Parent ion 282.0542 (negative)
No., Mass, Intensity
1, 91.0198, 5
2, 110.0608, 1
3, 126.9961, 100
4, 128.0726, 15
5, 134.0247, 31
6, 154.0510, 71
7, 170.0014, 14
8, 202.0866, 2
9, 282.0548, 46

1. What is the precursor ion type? [M-H]-
2. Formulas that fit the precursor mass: C13H14ClNO4 (+1.2 ppm), C8H15Cl2N5O2 (+4.2 ppm), C9H12F3N3O2S (+4.4 ppm), C8H14ClF4NO3 (+5.8 ppm); 37 CHNOPSFCl formulas within 10 ppm
3. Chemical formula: C13H14ClNO4
4. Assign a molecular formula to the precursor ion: C13H13ClNO4-
5. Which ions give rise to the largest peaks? 154.0510 C7H8NO3-; 134.0247 C7H4NO2-; 126.9961 C6H4ClO-
6. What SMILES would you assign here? O=C(NC1CCCC1C(=O)O)c1ccc(O)c(Cl)c1
7. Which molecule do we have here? rac-(1R,2S)-2-(3-chloro-4-hydroxybenzamido)cyclopentane-1-carboxylic acid
8. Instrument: Bruker timsTOF Pro 2
9. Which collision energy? 20/40/60 eV combined
10. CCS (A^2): 166.7
